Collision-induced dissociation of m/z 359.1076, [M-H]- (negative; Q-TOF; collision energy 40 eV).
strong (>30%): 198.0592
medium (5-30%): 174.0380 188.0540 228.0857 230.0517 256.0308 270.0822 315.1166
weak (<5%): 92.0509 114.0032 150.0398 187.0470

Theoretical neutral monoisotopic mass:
360.1144
Any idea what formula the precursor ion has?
C18H19N2O4S-
Key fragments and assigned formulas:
315.1166 C17H19N2O2S-, 256.0308 C13H8N2O2S-, 174.0380 C10H8NS-
Neutral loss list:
CO2 (carbon dioxide) to 315.1166
Molecular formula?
C18H20N2O4S
What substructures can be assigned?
carboxylic acid, amide, benzene ring, thiazole
What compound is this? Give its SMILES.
Cc1ccc(-c2nc(C(=O)N(CC(=O)O)C3CCOCC3)cs2)cc1
